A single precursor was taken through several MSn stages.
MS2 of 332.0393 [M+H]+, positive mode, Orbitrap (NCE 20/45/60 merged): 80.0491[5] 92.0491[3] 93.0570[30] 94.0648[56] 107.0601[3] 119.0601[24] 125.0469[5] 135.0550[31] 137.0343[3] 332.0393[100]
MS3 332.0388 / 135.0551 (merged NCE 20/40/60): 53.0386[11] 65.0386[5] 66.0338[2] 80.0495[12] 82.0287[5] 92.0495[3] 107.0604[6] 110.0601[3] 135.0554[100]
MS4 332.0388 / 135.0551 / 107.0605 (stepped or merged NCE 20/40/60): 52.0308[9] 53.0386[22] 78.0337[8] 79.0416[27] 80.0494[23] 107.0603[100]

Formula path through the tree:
C15H15BrN3O+, minus C8H8BrN gives C7H7N2O+, minus CO gives C6H7N2+
- Elemental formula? C15H14BrN3O
- Deduced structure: CC(=NNC(=O)c1ccc(C)nc1)c1ccc(Br)cc1
